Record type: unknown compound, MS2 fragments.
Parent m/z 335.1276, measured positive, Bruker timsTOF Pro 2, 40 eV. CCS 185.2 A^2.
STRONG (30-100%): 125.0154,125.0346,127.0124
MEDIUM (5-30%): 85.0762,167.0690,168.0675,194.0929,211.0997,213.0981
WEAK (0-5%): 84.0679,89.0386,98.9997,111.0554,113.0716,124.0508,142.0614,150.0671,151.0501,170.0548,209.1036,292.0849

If [M+H]+ is correct, the neutral compound is 335.1276 - 1.0073 = 334.1203 Da.
Of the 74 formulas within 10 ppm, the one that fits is C16H19ClN4O2 (+2.0 ppm, RDBE 9).
The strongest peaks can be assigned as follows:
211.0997 C11H16ClN2+, loss of C5H4N2O2
194.0929 C9H12N3O2+, loss of C7H8ClN
125.0346 C5H5N2O2+, loss of C11H15ClN2
125.0154 C7H6Cl+, loss of C9H14N4O2; chlorobenzyl
124.0508 C5H6N3O+, loss of C11H14ClNO
89.0386 C7H5+, loss of C9H15ClN4O2
85.0762 C4H9N2+, loss of C12H11ClN2O2
Likely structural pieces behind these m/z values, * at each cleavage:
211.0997 *N1CCN(Cc2cccc(Cl)c2)CC1
194.0929 *CCN(CC*)C(=O)c1[nH]nc(C)c1O
125.0346 *C(=O)c1[nH]nc(C)c1O
125.0154 *Cc1cccc(Cl)c1
The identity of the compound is C(c1cccc(Cl)c1)N1CCN(C(=O)c2[nH]nc(C)c2O)CC1, formula C16H19ClN4O2.
